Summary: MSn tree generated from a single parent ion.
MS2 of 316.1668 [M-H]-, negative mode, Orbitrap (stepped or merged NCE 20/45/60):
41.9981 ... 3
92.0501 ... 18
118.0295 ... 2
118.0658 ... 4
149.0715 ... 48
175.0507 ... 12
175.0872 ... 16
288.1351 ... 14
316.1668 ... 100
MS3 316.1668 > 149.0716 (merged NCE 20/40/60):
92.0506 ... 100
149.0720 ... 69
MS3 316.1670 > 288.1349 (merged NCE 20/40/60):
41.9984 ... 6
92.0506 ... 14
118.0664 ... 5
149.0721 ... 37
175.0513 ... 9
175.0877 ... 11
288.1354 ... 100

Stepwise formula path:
C17H22N3O3- -(C9H13NO2)-> C8H9N2O-
C17H22N3O3- -(C2H4)-> C15H18N3O3-
Q: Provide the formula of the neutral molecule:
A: C17H23N3O3
Q: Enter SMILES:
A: CNC(=O)c1cccc(NC(=O)C2(N3CCOCC3)CCC2)c1
